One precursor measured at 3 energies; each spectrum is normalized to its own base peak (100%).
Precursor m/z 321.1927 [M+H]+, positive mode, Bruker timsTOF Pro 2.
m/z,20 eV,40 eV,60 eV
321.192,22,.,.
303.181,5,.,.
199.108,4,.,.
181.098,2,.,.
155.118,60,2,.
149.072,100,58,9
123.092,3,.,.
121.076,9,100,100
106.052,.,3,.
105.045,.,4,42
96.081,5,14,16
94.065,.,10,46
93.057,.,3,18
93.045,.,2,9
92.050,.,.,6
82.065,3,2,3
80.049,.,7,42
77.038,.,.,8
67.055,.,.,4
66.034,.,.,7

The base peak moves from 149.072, C8H9N2O+, at the lowest energy to 121.076, C7H9N2+, at the highest.
Formula: C16H24N4O3
Smiles: CNC(=O)CC1(O)CCCN(C(=O)c2cnn(C)c2C2CC2)C1
